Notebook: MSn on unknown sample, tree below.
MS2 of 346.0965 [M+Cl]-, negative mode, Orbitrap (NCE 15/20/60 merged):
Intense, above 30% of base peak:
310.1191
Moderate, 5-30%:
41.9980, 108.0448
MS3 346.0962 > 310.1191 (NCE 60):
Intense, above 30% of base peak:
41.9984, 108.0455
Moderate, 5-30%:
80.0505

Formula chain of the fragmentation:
C17H17ClN3O3- -(ClH)-> C17H16N3O3-
What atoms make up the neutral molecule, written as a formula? C17H17N3O3
Inferred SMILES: c1(=O)cc(C(=O)N2Cc3ccccc3CC2C(N)=O)cc(C)[nH]1
Give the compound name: (3S)-2-(2-hydroxy-6-methylpyridine-4-carbonyl)-1,2,3,4-tetrahydroisoquinoline-3-carboxamide
